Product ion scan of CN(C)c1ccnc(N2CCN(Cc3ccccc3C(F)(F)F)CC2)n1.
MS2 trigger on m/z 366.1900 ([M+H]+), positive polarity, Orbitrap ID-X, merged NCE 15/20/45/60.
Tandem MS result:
strong (>30%): 165.1134 366.1892
medium (5-30%): 139.0977 140.0817 159.0415 191.1290
weak (<5%): 151.0976
